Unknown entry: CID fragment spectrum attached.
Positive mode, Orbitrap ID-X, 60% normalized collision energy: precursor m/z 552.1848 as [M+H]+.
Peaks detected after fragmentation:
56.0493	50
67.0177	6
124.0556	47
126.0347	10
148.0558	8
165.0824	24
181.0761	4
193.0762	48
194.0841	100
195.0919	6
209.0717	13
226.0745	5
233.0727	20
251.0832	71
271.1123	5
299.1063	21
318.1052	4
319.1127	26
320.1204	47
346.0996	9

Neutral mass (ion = [M+H]+): 552.1848 - 1.0073 = 551.1775 Da.
250 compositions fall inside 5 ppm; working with C31H23F2N5O3 (+1.1 ppm; RDBE 22).
Taking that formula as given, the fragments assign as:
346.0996 C17H14F2N3O3+, loss of C14H10N2
318.1052 C16H14F2N3O2+, loss of C15H10N2O
195.0919 C13H11N2+, loss of C18H13F2N3O3
193.0762 C13H9N2+, loss of C18H15F2N3O3
181.0761 C12H9N2+, loss of C19H15F2N3O3
165.0824 C9H10FN2+, loss of C22H14FN3O3
126.0347 C6H5FNO+, loss of C25H19FN4O2
Cleaved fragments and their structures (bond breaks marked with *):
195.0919 *c1ccnc2[nH]cc(-c3ccccc3)c12
193.0762 *c1ccnc2[nH]cc(-c3ccccc3)c12
126.0347 *Nc1ccc(O*)c(F)c1
Chemical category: Anilides
The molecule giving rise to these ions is Cc1c(C(=O)Nc2ccc(Oc3ccnc4[nH]cc(-c5ccccc5)c34)c(F)c2)c(=O)n(-c2ccc(F)cc2)n1C (C31H23F2N5O3).
